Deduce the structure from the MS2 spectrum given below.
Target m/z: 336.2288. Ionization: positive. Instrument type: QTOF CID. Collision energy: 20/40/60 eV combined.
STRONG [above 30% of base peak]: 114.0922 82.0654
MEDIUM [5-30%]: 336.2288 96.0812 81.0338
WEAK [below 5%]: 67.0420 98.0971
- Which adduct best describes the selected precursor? [M+H]+
- Top-ranked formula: C18H29N3O3
- Functional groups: amide; methoxy; tertiary amine; piperidine; pyrrolidine; furan
- Translate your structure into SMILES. COC1CC(C(=O)N(Cc2ccco2)C2CCN(C)CC2)N(C)C1
